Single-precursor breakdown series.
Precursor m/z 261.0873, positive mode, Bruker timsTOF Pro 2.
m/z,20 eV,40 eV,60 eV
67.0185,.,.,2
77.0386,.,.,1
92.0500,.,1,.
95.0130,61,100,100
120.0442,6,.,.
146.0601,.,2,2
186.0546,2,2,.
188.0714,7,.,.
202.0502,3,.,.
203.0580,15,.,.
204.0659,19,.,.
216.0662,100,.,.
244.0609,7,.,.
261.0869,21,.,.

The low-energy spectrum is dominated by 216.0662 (C12H10NO3+), the high-energy spectrum by 95.0130 (C5H3O2+).
What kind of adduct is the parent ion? [M+H]+. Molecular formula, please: C13H12N2O4. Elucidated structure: c1cc(NC(=O)c2ccoc2)ccc1OCC(N)=O. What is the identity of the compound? N-[4-(carbamoylmethoxy)phenyl]furan-3-carboxamide.
